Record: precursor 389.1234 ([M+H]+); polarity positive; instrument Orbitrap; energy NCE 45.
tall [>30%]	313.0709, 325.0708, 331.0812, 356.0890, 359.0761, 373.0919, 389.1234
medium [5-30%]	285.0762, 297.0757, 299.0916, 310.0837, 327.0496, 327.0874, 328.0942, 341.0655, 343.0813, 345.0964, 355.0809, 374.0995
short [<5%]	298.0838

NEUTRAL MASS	388.1158
FORMULA	C20H20O8
PRECURSOR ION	C20H21O8+
FRAGMENTS	373.0919 C19H17O8+, 359.0761 C18H15O8+, 331.0812 C17H15O7+
NP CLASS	Shikimates and Phenylpropanoids > Flavonoids
GROUPS	phenol; methoxy; benzene ring
SMILES	COc1ccc(-c2oc3cc(OC)c(OC)c(O)c3c(=O)c2OC)cc1OC
NAME	Artemetin
